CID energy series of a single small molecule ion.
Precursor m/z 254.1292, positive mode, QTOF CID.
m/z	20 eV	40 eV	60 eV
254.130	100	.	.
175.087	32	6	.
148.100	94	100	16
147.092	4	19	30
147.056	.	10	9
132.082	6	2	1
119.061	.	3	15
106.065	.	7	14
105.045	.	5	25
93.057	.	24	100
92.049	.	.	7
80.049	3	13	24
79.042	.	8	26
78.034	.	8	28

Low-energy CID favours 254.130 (C15H16N3O+), whereas high-energy CID favours 93.057 (C6H7N+).
1. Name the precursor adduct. [M+H]+
2. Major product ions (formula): 175.087 C10H11N2O+, 148.100 C9H12N2+, 147.092 C9H11N2+, 147.056 C8H7N2O+, 119.061 C7H7N2+, 106.065 C7H8N+, 105.045 C6H5N2+, 93.057 C6H7N+
3. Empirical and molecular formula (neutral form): C15H15N3O
4. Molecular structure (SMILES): O=C(c1ccccn1)N1CCCC1c1ccncc1
